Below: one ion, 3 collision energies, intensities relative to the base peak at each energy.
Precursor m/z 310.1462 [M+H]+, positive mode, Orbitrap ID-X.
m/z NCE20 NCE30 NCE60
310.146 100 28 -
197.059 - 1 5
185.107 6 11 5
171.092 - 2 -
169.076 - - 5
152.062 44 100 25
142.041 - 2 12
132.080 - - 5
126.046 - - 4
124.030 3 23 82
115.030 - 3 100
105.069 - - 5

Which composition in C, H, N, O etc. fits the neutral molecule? C17H16FN5
What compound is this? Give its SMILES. c1ccc2c(c1)nc(C1CC1)n2C1CN(c2ncc(F)cn2)C1
